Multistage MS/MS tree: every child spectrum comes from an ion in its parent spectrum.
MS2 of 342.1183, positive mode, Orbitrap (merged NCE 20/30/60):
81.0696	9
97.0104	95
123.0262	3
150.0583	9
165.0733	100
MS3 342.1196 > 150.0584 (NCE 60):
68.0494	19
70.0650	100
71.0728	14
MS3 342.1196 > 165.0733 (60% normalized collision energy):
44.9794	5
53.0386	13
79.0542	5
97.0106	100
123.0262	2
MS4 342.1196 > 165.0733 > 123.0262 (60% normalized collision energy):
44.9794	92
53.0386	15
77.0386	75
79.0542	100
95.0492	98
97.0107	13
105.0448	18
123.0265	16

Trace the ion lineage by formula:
C16H24NO3S2+ -(C11H12OS)-> C5H12NO2S+
C16H24NO3S2+ -(C6H11NO3S)-> C10H13S+ -(C3H6)-> C7H7S+
Adduct	[M+H]+
Formula	C16H23NO3S2
Smiles	CS(=O)(=O)C1CCN(C(=O)C2(c3cccs3)CCCCC2)C1
Name	3-methanesulfonyl-1-[1-(thiophen-2-yl)cyclohexanecarbonyl]pyrrolidine
